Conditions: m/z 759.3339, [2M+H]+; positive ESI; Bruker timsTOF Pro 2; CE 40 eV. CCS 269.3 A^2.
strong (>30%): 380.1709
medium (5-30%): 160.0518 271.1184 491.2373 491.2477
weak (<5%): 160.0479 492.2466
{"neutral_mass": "379.1644", "formula": "C20H21N5O3", "fragments": "380.1709 C20H22N5O3+, 271.1184 C14H15N4O2+, 160.0518 C8H6N3O+", "smiles": "Cn1nnc2cc(C(=O)N3CCC(C(=O)Nc4ccccc4O)CC3)ccc21"}
